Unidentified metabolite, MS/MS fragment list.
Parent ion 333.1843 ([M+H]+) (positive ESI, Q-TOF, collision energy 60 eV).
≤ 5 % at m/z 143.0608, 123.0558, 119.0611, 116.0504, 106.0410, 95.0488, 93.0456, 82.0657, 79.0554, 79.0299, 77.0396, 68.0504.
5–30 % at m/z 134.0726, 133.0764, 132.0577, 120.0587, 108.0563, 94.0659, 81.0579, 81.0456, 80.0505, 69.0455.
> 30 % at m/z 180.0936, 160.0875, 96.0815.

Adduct [M+H]+ -> M = 333.1843 - 1.0073 = 332.1770 Da
Mass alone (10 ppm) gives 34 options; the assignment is C16H21FN6O, error +2.8 ppm, RDBE 9.
Main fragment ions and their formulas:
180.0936 C9H11FN3+, loss of C7H11N3O
160.0875 C9H10N3+, loss of C7H12FN3O
133.0764 C8H9N2+, loss of C8H13FN4O
96.0815 C6H10N+, loss of C10H12FN5O
82.0657 C5H8N+, loss of C11H14FN5O
69.0455 C3H5N2+, loss of C13H17FN4O
68.0504 C4H6N+, loss of C12H16FN5O
Which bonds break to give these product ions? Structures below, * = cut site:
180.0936 *CC1CC(F)CN1c1cccnn1
160.0875 *CC1CC(*)CN1c1cccnn1
69.0455 *n1cccn1
Taken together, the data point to CN(CC1CC(F)CN1c1cccnn1)C(=O)CCn1cccn1 (C16H21FN6O).
